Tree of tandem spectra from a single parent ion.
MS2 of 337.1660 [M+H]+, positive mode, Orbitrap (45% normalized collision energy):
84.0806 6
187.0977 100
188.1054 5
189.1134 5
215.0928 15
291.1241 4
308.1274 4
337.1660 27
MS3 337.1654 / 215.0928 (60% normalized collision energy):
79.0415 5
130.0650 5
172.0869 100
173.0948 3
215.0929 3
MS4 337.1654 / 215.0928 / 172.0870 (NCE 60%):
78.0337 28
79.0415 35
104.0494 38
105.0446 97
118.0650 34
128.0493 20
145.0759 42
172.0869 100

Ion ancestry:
C19H21N4O2+, minus C8H10O gives C11H11N4O+, minus CHNO gives C10H10N3+
formula	C19H20N4O2
smiles	CCOc1ccccc1C(=O)NCc1cc(-c2ccncc2)nn1C
